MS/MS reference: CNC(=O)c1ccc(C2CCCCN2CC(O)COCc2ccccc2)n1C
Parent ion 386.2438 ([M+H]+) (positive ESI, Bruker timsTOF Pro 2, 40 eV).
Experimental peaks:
BEGIN PEAKS
91.055|1.00 C7H7+
94.065|0.06 C6H8N+
120.081|0.04 C8H10N+
146.097|0.05 C10H12N+
147.105|0.09 C10H13N+
148.112|0.25 C10H14N+
174.092|0.04 C11H12NO+
184.112|0.05 C13H14N+
192.102|0.06 C11H14NO2+
205.134|0.14 C12H17N2O+
238.159|0.20
264.138|0.07
END PEAKS
CCS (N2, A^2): 193.5
